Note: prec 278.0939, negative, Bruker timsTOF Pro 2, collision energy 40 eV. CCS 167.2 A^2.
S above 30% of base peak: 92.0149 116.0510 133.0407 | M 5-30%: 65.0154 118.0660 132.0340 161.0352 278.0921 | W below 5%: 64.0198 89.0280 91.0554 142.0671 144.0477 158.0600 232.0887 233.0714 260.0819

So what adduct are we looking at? [M-H]-. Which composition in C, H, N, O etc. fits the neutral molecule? C16H13N3O2. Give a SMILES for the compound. O=C(c1cc(-c2ccco2)[nH]n1)N1CCc2ccccc21.
